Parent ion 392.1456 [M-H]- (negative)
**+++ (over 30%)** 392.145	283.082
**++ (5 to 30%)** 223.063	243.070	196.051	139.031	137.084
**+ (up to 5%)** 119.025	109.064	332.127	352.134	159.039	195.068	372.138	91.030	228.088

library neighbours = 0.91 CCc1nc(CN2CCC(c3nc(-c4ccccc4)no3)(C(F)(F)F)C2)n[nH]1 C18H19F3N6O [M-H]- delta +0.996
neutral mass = 393.1525
formula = C17H18F3N7O
fragments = 352.134 C17H15FN7O-; 332.127 C17H14N7O-; 283.082 C12H10F3N4O-; 243.070 C12H8FN4O-; 196.051 C11H6N3O-; 137.084 C6H9N4-
smiles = CCc1nc(CN2CCC(c3nc(-c4ccncc4)no3)(C(F)(F)F)C2)n[nH]1
instrument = Bruker timsTOF Pro 2
collision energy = stepped 20/40/60 eV
ccs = 183.3
